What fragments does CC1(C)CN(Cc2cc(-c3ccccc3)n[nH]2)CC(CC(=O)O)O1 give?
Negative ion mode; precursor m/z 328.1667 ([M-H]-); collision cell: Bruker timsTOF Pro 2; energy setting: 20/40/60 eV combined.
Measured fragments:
**major, > 30 %** 328.1669 [C18H22N3O3-]	172.0981 [C8H14NO3-]	284.1772 [C17H22N3O-]	156.0696 [C10H8N2-]	226.1353 [C14H16N3-]
**moderate, 5–30 %** 168.0561 [C10H6N3-]	184.0886 [C11H10N3-]
**minor, ≤ 5 %** 143.0617 [C9H7N2-]
Ion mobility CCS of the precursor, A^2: 184.8
